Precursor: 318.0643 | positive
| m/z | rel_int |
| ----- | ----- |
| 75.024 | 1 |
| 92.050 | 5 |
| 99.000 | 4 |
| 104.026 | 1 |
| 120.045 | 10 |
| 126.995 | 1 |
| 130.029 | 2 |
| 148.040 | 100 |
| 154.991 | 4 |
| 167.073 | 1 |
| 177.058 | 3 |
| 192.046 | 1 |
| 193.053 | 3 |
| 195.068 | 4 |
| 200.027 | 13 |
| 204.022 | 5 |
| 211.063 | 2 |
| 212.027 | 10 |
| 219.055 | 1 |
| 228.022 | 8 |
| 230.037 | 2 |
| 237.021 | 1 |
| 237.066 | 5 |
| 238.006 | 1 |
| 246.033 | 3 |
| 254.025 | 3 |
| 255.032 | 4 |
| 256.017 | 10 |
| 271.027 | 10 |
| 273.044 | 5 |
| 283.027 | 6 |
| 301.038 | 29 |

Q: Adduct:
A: [M+H]+
Q: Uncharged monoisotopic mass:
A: 317.0567
Q: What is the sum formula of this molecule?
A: C15H12ClN3O3
Q: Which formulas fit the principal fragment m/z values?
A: 301.038 C15H10ClN2O3+; 200.027 C12H7ClN+; 148.040 C8H6NO2+
Q: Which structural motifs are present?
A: amide; benzene ring; aryl chloride
Q: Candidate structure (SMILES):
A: NC(=O)c1cccc(C(=O)Nc2ccc(Cl)c(C(N)=O)c2)c1
Q: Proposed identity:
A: N1-(3-carbamoyl-4-chlorophenyl)benzene-1,3-dicarboxamide
Q: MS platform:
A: Bruker timsTOF Pro 2
Q: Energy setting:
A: 40 eV
Q: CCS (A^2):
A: 167.3
